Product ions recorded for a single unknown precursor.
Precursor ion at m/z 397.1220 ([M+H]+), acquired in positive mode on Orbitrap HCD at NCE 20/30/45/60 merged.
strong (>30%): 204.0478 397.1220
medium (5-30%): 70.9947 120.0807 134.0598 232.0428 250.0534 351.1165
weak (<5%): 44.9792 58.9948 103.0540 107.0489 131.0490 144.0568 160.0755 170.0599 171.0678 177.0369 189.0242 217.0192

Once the [M+H]+ adduct is accounted for, M = 397.1220 - 1.0073 = 396.1147 Da.
89 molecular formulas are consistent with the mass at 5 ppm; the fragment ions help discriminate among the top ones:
C12H22FN6O4PS +0.6 ppm, 99%
C14H20N8O2S2 -0.9 ppm, 100%
C21H20N2O4S +0.9 ppm, 100%
C13H16N8O7 +1.3 ppm, 85%
C18H21FN2O5S -2.0 ppm, 99%
The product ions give C21H20N2O4S and C14H20N8O2S2 the same support; formula: C21H20N2O4S (+0.9 ppm, RDBE 13).
So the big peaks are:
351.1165 C20H19N2O2S+, loss of formic acid (or H2O + CO) (CH2O2)
232.0428 C12H10NO2S+, loss of C9H11NO2
204.0478 C11H10NOS+, loss of C10H11NO3
134.0598 C8H8NO+, loss of C13H13NO3S
120.0807 C8H10N+, loss of C13H11NO4S; phenylalanine immonium
Structural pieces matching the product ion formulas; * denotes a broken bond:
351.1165 *C(Cc1ccccc1)NC(=O)Cc1csc(-c2ccccc2OC)n1
232.0428 *C(=O)Cc1csc(-c2ccccc2OC)n1
204.0478 *Cc1csc(-c2ccccc2OC)n1
120.0807 *NC(*)Cc1ccccc1
Result: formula C21H20N2O4S, SMILES COc1ccccc1-c1nc(CC(=O)NC(Cc2ccccc2)C(=O)O)cs1
WARNING: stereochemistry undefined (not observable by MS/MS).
